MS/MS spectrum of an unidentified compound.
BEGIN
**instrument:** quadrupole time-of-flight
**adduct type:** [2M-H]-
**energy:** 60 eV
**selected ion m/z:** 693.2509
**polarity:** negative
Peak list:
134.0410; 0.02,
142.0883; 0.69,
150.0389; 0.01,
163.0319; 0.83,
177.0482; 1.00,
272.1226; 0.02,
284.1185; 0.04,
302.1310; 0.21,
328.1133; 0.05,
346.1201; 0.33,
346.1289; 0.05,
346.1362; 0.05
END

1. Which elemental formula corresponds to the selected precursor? C34H35F2N6O8-
2. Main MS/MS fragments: 302.1310 C16H17FN3O2-, 142.0883 C7H12NO2-
3. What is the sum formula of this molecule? C17H18FN3O4
4. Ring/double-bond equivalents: 10
5. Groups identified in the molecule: carboxylic acid, amide, benzene ring, pyrimidine, aryl fluoride
6. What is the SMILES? O=C(Cn1cnc2ccc(F)cc2c1=O)NC1(C(=O)O)CCCCC1
